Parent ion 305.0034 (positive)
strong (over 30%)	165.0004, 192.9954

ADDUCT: [M+H]+
FORMULA: C15H9ClO3S
PRECURSOR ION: C15H10ClO3S+
GROUPS: benzene ring; aryl chloride
SMILES: O=c1oc2ccccc2c(O)c1Sc1ccc(Cl)cc1
INSTRUMENT: Orbitrap ID-X
COLLISION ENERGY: 30% (normalized)
